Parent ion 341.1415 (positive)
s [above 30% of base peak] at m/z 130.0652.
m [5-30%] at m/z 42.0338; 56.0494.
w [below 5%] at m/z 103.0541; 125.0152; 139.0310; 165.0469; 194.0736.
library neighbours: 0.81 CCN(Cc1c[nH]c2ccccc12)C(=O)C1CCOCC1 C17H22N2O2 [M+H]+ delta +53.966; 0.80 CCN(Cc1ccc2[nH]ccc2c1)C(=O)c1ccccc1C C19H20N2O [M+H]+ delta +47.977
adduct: [M+H]+
neutral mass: 340.1342
formula: C20H21ClN2O
precursor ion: C20H22ClN2O+
fragments: 130.0652 C9H8N+, 56.0494 C3H6N+, 42.0338 C2H4N+
class: Piperidines / Phenylpiperidines
smiles: OC1(c2ccc(Cl)cc2)CCN(Cc2c[nH]c3ccccc23)CC1
instrument: Orbitrap ID-X
collision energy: NCE 60
